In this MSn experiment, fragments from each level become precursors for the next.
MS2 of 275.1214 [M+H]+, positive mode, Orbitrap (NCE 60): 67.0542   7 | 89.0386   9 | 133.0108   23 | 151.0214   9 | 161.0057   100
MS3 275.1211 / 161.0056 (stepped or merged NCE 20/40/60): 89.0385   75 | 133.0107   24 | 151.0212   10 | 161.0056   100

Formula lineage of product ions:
C15H19N2OS+, minus C6H14N2 gives C9H5OS+
Which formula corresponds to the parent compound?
C15H18N2OS
2D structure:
C1CC1C(CN)N(C)C(=O)c1cc2ccccc2s1
